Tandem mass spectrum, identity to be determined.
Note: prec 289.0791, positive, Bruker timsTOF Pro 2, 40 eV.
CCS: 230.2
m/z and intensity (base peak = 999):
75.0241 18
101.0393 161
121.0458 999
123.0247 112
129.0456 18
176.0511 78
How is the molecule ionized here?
[M+H]+
Neutral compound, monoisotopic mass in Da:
288.0710
Identify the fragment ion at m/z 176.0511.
C10H7FNO+
Assigned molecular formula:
C15H10F2N2O2
Groups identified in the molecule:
benzene ring, pyridine, aryl fluoride
2D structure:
O=c1ccc(F)cn1Cc1ncc(-c2ccccc2F)o1
Identify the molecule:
5-fluoro-1-{[5-(2-fluorophenyl)-1,3-oxazol-2-yl]methyl}-1,2-dihydropyridin-2-one
